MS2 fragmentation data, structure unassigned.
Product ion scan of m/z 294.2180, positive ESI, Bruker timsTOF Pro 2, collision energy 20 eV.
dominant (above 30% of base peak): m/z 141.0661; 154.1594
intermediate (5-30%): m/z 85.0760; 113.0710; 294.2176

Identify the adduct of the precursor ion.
[M+H]+
Monoisotopic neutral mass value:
293.2103
Calculated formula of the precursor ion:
C16H28N3O2+
Fragment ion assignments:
154.1594 C10H20N+, 141.0661 C6H9N2O2+, 113.0710 C5H9N2O+, 85.0760 C4H9N2+
Peak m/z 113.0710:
C5H9N2O+
Going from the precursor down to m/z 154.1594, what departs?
C6H8N2O2
Based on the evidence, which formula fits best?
C16H27N3O2
rdbe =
5
What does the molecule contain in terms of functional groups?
amide, lactam, secondary amine, piperidine, piperazine
Elucidated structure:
O=C(CN1CCNCC1=O)N1CCC(C2CCCC2)CC1
Assigned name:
1-[2-(4-cyclopentylpiperidin-1-yl)-2-oxoethyl]piperazin-2-one
